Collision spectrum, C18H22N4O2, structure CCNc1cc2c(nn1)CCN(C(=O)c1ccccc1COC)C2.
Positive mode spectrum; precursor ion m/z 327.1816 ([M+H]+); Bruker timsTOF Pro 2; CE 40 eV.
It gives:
MAJOR: 91.0545 [C7H7+], 119.0496 [C8H7O+], 149.0607 [C9H9O2+], 150.1030 [C8H12N3+]
MODERATE: 122.0723 [C6H8N3+], 146.0606 [C9H8NO+], 162.1030 [C9H12N3+], 177.1145 [C9H13N4+], 178.1218 [C11H16NO+], 197.0727, 209.0718, 223.0853 [C14H11N2O+], 226.0992 [C13H12N3O+], 250.0959 [C15H12N3O+], 293.1393 [C17H17N4O+], 295.1547 [C17H19N4O+]
Ion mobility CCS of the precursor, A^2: 176.3
